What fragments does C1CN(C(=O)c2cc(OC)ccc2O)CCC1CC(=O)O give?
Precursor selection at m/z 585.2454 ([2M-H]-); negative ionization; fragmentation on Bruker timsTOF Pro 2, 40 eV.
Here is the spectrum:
167.0355 (3), 248.1295 (9, C14H18NO3-), 274.1076 (2, C15H16NO4-), 292.1193 (100, C15H18NO5-)
CCS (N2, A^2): 236.3
